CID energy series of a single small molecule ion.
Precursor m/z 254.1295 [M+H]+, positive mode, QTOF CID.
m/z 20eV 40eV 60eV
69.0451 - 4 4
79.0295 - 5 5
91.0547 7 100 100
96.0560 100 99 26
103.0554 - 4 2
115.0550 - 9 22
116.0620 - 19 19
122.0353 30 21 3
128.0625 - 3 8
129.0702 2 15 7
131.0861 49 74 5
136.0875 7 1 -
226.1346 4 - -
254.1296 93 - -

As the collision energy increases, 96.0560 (C4H6N3+) gives way to 91.0547 (C7H7+) as the dominant ion.
- Formula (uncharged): C15H15N3O
- Structure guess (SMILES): O=C(Nc1cnccn1)C(c1ccccc1)C1CC1
- Molecule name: 2-cyclopropyl-2-phenyl-N-(pyrazin-2-yl)acetamide
